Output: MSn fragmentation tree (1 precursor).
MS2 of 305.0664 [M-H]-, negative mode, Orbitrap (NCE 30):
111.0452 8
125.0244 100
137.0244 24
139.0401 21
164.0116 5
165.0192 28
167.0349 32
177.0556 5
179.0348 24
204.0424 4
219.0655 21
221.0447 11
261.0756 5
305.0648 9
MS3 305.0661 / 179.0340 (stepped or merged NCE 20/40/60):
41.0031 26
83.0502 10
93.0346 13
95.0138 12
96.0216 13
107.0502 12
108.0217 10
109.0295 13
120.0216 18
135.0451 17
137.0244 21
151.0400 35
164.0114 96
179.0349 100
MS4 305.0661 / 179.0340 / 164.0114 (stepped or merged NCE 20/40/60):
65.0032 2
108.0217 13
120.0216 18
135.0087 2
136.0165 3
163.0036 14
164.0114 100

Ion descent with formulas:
C15H13O7-, minus C6H6O3 gives C9H7O4-, minus CH3 gives C8H4O4-
formula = C15H14O7
class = Phenylpropanoids and polyketides > Flavonoids > Flavans
np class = Shikimates and Phenylpropanoids / Flavonoids / Flavan-3-ols
smiles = C1(O)Cc2c(O)cc(O)cc2OC1c1cc(O)c(O)c(O)c1
name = (+)-epigallocatechin
